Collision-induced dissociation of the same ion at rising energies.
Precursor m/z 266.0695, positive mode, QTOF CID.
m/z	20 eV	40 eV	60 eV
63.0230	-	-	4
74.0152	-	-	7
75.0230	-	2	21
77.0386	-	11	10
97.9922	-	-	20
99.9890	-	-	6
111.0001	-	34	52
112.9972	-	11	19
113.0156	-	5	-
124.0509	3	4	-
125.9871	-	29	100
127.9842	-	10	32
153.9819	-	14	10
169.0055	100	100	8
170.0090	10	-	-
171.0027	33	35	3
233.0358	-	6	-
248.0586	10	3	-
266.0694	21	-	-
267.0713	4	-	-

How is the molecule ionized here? [M+H]+. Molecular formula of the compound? C12H12ClN3O2. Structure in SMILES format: Clc1ccc(OC)c(C(=O)Nc2ccn(C)n2)c1.
